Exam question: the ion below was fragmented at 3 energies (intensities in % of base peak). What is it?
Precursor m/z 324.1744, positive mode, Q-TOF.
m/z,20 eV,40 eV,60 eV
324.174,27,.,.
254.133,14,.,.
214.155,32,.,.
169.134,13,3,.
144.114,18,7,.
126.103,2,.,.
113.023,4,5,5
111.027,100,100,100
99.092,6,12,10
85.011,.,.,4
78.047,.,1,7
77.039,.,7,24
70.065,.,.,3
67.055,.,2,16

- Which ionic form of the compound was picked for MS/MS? [M+H]+
- Key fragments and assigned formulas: 254.133 C12H20N3OS+; 214.155 C10H20N3O2+; 169.134 C9H17N2O+; 144.114 C6H14N3O+; 111.027 C6H7S+; 99.092 C5H11N2+; 67.055 C5H7+
- Give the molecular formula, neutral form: C16H25N3O2S
- Propose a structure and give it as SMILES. C(C(=O)NC(C)c1cccs1)N1CCN(C(=O)C(C)C)CC1
